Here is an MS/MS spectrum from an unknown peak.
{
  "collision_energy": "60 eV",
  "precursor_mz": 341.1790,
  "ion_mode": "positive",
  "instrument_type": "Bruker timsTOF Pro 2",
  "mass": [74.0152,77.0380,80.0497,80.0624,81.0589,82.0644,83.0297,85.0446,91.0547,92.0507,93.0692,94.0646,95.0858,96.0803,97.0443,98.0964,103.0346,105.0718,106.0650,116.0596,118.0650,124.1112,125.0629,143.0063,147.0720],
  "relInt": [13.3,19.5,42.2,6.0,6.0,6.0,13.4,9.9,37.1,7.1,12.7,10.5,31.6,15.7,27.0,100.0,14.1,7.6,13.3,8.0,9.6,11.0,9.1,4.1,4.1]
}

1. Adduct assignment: [M+H]+
2. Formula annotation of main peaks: 98.0964 C6H12N+; 95.0858 C7H11+; 91.0547 C7H7+; 80.0497 C5H6N+; 77.0380 C6H5+
3. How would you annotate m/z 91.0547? C7H7+
4. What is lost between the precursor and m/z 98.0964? C10H11F2N3O2
5. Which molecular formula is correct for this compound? C16H22F2N4O2
6. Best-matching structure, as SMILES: O=C(O)c1nnn(C2CCN(CC3CC=CCC3)CC2)c1C(F)F
